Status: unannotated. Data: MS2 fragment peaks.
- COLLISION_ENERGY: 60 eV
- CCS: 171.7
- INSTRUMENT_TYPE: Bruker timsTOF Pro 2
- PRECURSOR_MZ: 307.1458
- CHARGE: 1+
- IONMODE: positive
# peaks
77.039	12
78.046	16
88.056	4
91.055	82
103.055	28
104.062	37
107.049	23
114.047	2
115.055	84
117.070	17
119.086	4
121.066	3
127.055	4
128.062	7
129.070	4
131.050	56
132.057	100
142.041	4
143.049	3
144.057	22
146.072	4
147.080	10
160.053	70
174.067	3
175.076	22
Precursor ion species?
[M+H]+
Which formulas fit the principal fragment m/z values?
132.057 C9H8O+, 115.055 C9H7+, 91.055 C7H7+
What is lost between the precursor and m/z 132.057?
C7H12FN2O2
Elemental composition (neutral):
C16H19FN2O3
Propose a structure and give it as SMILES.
COc1cccc2cc(C(C)NC(=O)C3(F)CCNC3)oc12
Substance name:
3-fluoro-N-[1-(7-methoxy-1-benzofuran-2-yl)ethyl]pyrrolidine-3-carboxamide
